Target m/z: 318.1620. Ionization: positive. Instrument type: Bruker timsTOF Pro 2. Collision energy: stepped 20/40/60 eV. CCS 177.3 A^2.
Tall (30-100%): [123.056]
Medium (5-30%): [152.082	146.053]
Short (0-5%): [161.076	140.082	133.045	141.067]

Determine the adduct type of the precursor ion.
[M+H]+
Monoisotopic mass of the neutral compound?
317.1540
Molecular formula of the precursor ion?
C17H21FN3O2+
Determine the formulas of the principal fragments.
161.076 C11H10F+, 152.082 C7H10N3O+, 146.053 C10H7F+, 123.056 C6H7N2O+
Looking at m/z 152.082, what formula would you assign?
C7H10N3O+
Loss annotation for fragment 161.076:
C6H11N3O2
Write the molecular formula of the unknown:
C17H20FN3O2
RDBE:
9
Functional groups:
amide, benzene ring, pyrazole, aryl fluoride
Annotated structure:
CCc1cc(C(=O)NCC2CCOC2c2ccc(F)cc2)[nH]n1
